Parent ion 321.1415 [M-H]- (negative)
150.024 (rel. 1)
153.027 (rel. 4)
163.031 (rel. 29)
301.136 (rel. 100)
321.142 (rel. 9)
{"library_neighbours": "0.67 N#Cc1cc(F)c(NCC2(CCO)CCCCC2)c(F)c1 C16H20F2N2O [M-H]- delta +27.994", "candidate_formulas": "C17H20F2N2O2 (-1.6 ppm), C14H27ClN2O2S (+1.9 ppm), C10H23N6O4P (-9.5 ppm); 38 CHNOPSFCl formulas within 10 ppm", "formula": "C17H20F2N2O2", "fragments": "301.136 C17H18FN2O2-; 153.027 C7H3F2N2-", "groups": "alcohol, aniline nitrogen, nitrile, benzene ring, aryl fluoride", "smiles": "N#Cc1cc(F)c(NCC2CCC3(CCOCC3)C2O)c(F)c1", "instrument": "Bruker timsTOF Pro 2", "collision_energy": "20 eV", "ccs": "195.4"}
